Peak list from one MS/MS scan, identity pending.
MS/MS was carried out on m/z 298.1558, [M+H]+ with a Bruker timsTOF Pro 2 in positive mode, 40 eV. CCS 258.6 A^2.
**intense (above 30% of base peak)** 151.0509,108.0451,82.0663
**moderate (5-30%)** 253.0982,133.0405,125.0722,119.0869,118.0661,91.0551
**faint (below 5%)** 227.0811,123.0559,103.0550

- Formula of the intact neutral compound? C17H19N3O2
- Give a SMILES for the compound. Cn1cc(C(N)=O)cc1C(=O)Nc1ccc(C2CCC2)cc1
